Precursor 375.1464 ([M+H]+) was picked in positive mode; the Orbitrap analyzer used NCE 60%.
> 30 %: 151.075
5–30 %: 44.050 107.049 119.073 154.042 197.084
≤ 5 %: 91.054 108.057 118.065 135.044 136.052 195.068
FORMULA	C20H23ClN2O3
SMILES	COc1ccc(CC(=O)N2CCN(c3ccc(Cl)cc3)CC2)cc1OC
